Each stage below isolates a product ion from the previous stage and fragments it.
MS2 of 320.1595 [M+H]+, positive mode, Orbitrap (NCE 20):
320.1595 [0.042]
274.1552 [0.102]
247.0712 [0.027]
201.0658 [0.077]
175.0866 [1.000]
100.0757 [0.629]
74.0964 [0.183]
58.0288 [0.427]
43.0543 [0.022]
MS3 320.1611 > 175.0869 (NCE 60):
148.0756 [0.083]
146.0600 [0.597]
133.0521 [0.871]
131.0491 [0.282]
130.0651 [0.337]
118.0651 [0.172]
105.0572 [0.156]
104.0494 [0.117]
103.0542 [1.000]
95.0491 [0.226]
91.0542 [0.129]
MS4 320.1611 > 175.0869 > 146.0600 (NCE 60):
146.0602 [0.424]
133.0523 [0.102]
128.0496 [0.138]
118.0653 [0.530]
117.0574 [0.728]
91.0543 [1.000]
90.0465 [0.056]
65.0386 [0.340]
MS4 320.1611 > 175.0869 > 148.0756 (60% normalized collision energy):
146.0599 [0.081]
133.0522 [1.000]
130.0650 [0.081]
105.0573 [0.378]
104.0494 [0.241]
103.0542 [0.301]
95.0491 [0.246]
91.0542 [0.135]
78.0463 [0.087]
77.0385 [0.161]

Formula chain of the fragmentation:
C16H22N3O4+ -(C6H11NO3)-> C10H11N2O+ -(CH3N)-> C9H8NO+
C16H22N3O4+ -(C6H11NO3)-> C10H11N2O+ -(CHN)-> C9H10NO+
{"formula": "C16H21N3O4", "smiles": "CC(C)N(C)C(=O)NC(Cc1c[nH]c2ccc(O)cc12)C(=O)O"}
